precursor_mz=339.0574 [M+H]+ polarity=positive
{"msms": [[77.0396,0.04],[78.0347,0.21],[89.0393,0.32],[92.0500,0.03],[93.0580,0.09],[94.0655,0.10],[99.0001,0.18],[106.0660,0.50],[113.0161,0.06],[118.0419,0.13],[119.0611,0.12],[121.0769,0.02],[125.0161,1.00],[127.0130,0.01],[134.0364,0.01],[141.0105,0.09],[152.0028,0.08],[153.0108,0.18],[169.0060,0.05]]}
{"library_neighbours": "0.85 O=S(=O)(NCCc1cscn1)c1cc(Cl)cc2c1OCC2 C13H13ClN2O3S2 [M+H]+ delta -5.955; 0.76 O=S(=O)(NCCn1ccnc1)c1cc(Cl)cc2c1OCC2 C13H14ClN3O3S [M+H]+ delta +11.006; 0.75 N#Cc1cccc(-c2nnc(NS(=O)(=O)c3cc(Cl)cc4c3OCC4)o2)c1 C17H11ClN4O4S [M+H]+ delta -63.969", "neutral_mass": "338.0492", "formula": "C15H15ClN2O3S", "smiles": "O=S(=O)(NCCc1ccccn1)c1cc(Cl)cc2c1OCC2", "name": "5-chloro-N-[2-(pyridin-2-yl)ethyl]-2,3-dihydro-1-benzofuran-7-sulfonamide", "instrument": "Bruker timsTOF Pro 2", "collision_energy": "60 eV", "ccs": "174.2"}
